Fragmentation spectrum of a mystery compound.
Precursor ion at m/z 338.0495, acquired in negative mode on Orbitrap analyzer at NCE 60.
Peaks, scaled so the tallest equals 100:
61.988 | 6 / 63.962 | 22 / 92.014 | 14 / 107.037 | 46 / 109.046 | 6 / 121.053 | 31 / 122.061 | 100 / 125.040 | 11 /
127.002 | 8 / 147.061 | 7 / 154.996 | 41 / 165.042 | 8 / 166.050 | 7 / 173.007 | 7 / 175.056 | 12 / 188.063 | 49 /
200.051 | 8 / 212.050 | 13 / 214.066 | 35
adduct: [M-H]-
formula: C15H14FNO5S
smiles: COc1cc(NS(=O)(=O)c2cc(F)ccc2C)ccc1C(=O)O
